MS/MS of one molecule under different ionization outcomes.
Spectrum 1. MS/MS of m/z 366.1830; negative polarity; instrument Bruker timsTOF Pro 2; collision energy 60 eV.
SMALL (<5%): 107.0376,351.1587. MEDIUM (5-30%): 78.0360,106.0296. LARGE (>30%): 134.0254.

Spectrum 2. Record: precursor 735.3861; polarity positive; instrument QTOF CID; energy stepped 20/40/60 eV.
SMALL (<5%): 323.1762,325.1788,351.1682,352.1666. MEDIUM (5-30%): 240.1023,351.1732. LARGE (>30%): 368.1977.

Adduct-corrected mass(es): 367.1903 from 366.1830 as [M-H]-; 367.1894 from 735.3861 as [2M+H]+.
What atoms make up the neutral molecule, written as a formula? C21H25N3O3. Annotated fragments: from the [2M+H]+ precursor, 368.1977 C21H26N3O3+, 352.1666 C20H22N3O3+, 240.1023 C15H14NO2+. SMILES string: COc1ccc(NC(=O)c2ccc(CN3CCCC(C(N)=O)C3)cc2)cc1.
